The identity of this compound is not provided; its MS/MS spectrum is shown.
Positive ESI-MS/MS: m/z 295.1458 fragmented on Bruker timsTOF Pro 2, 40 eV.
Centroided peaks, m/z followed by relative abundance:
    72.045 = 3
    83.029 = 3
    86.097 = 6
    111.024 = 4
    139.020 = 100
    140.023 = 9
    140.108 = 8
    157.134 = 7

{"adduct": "[M+H]+", "neutral_mass": "294.1380", "precursor_ion": "C15H20FN2O3+", "fragments": "157.134 C8H17N2O+; 140.108 C8H14NO+; 139.020 C7H4FO2+; 111.024 C6H4FO+; 86.097 C5H12N+; 72.045 C3H6NO+", "formula": "C15H19FN2O3", "rdbe": "7", "groups": "amide, phenol, benzene ring, aryl fluoride", "smiles": "O=C(CCNC(=O)c1ccc(F)cc1O)NC1CCCC1", "name": "N-cyclopentyl-3-[(4-fluoro-2-hydroxyphenyl)formamido]propanamide"}
